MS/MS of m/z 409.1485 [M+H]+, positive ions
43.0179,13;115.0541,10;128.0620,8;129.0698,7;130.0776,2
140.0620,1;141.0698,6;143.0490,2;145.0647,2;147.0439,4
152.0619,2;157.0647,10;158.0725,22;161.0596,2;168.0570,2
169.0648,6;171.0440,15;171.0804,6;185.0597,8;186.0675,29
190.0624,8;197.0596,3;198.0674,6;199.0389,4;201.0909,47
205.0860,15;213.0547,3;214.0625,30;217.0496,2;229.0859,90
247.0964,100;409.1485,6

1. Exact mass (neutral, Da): 408.1420
2. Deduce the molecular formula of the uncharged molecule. C20H24O9
3. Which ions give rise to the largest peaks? 247.0964 C14H15O4+, 229.0859 C14H13O3+, 214.0625 C13H10O3+, 201.0909 C13H13O2+, 186.0675 C12H10O2+
4. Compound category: Organic oxygen compounds > Organooxygen compounds
5. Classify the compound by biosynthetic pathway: Polyketides / Naphthalenes
6. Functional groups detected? ketone, phenol, alcohol, methoxy, glycoside, benzene ring
7. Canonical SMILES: COc1cc(OC2OC(CO)C(O)C(O)C2O)cc2cc(C)c(C(C)=O)c(O)c12
8. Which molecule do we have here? Tinnevellin glucoside
9. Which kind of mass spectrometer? Orbitrap ID-X, MSn scans merged into one pseudo-MS2
10. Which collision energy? NCE 20/30/40/60 merged
